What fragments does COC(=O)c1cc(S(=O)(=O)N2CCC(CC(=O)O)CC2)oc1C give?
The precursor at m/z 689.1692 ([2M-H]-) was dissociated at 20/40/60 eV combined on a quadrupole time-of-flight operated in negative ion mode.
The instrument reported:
strong (>30%): 344.080
medium (5-30%): 142.084 142.087 156.100 156.103 220.066 300.091
weak (<5%): 220.060
CCS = 238.1
